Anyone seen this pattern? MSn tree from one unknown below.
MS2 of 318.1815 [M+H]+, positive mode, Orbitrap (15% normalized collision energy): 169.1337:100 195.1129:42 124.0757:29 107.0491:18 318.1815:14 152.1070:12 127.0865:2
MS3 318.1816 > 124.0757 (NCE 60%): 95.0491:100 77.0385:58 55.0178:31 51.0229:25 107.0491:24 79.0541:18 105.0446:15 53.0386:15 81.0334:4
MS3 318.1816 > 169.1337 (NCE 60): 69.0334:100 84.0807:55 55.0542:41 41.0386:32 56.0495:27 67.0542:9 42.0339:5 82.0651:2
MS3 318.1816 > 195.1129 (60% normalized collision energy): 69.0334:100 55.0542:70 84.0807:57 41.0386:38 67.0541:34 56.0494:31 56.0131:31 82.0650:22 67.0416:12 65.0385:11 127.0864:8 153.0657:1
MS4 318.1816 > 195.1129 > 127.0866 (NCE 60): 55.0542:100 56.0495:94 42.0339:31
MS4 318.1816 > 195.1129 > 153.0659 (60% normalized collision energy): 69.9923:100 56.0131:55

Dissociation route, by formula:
C17H24N3O3+ -(C10H14N2O2)-> C7H10NO+
C17H24N3O3+ -(C8H7NO2)-> C9H17N2O+
C17H24N3O3+ -(C7H9NO)-> C10H15N2O2+ -(C4H4O)-> C6H11N2O+
C17H24N3O3+ -(C7H9NO)-> C10H15N2O2+ -(C3H6)-> C7H9N2O2+
FORMULA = C17H23N3O3
SMILES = O=C(NCc1cccc(O)c1)NC1CCN(C(=O)C2CC2)CC1
